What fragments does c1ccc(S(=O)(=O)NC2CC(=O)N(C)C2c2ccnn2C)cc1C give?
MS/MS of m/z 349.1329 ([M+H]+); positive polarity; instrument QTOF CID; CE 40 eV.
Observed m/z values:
83.061 (18%) <C4H7N2+>; 91.055 (67%) <C7H7+>; 95.061 (32%) <C5H7N2+>; 96.069 (21%) <C5H8N2+>;
99.056 (9%) <C4H7N2O+>; 109.077 (13%) <C6H9N2+>; 110.085 (10%) <C6H10N2+>; 111.056 (95%) <C5H7N2O+>;
119.061 (47%) <C7H7N2+>; 120.068 (51%); 121.069 (32%); 122.072 (20%) <C6H8N3+>;
134.072 (13%) <C7H8N3+>; 135.080 (25%); 136.088 (41%) <C7H10N3+>; 137.095 (36%);
162.067 (18%) <C8H8N3O+>; 163.075 (100%); 178.098 (18%) <C9H12N3O+>; 194.117 (84%)
